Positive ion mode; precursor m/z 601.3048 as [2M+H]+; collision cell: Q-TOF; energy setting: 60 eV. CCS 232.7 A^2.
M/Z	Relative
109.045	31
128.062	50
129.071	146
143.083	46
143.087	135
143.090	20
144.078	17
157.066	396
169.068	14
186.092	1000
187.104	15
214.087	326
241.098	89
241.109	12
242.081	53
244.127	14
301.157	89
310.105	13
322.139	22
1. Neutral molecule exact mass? 300.1474
2. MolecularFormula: C17H20N2O3
3. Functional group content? amide, imide, benzene ring
4. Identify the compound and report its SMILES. C1C(=O)N(CC(=O)NCCC)C(=O)C12CCc1ccccc12
5. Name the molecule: 2-{2',5'-dioxo-2,3-dihydrospiro[indene-1,3'-pyrrolidin]-1'-yl}-N-propylacetamide
